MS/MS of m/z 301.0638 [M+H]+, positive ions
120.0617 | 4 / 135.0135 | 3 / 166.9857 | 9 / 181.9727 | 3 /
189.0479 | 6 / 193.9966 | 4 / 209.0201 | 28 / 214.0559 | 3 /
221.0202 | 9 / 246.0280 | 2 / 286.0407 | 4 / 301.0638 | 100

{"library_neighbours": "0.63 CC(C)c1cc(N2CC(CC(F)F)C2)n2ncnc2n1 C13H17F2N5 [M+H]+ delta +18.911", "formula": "C13H14F2N2S2", "groups": "thioether, benzene ring, piperidine, thiazole", "smiles": "CSc1cccc2sc(N3CCC(F)(F)CC3)nc12", "instrument": "Orbitrap ID-X", "collision_energy": "merged NCE 20/60"}
